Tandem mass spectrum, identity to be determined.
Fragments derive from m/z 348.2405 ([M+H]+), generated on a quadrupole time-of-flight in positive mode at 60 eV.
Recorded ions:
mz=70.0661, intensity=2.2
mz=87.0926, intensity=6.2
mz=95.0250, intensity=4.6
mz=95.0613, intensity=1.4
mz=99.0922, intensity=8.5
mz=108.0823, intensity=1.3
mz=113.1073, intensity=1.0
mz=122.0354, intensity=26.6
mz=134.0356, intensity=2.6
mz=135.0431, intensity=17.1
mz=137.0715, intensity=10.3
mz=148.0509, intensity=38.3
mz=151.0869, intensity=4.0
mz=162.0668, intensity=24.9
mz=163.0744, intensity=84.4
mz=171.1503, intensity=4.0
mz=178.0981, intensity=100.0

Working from [M+H]+: M = 348.2405 - 1.0073 = 347.2332 Da.
A 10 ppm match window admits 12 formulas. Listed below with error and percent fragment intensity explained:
C15H30FN5O3 -0.1 ppm, 46%
C18H29N5O2 +3.2 ppm, 100%
C13H30ClN9 +5.6 ppm, 99%
C13H27F2N9 -7.3 ppm, 22%
In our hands C18H29N5O2 and C13H30ClN9 covered the product ions equally; we went with C18H29N5O2 (+3.2 ppm, RDBE 7).
Peak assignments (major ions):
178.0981 C9H12N3O+, loss of C9H18N2O
162.0668 C8H8N3O+, loss of C10H22N2O
148.0509 C7H6N3O+, loss of C11H24N2O
137.0715 C7H9N2O+, loss of C11H21N3O
122.0354 C5H4N3O+, loss of C13H26N2O
99.0922 C5H11N2+, loss of C13H19N3O2
87.0926 C4H11N2+, loss of C14H19N3O2
Substructure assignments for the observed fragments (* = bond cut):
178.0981 *C(=O)Nc1cnc(C(C)(C)C)nc1
122.0354 *C(=O)Nc1cnc(*)nc1
87.0926 *N1CCN(*)CC1
This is N-(2-tert-butylpyrimidin-5-yl)-4-(oxan-4-yl)piperazine-1-carboxamide (C18H29N5O2): CC(C)(C)c1ncc(NC(=O)N2CCN(C3CCOCC3)CC2)cn1
